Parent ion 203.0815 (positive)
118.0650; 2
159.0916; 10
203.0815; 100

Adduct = [M+H]+
Neutral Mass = 202.0742
Formula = C11H10N2O2
Neutral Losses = CO2 (carbon dioxide) to 159.0916
Smiles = Cc1ccnn1-c1ccc(C(=O)O)cc1
Instrument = Orbitrap ID-X
Collision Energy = NCE 20%
